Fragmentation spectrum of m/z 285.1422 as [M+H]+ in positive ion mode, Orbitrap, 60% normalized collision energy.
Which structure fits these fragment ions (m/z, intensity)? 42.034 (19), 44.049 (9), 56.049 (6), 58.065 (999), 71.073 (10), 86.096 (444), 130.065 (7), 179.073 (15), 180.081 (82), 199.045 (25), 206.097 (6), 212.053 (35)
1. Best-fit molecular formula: C17H20N2S
2. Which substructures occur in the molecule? tertiary amine, aniline nitrogen, benzene ring
3. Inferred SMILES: CN(C)CCCN1c2ccccc2Sc2ccccc21
4. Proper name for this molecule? promazine
